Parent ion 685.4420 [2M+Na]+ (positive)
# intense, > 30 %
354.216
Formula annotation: C19H29N3O2
Which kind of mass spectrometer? Bruker timsTOF Pro 2
Energy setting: 20 eV
CCS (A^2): 257.5
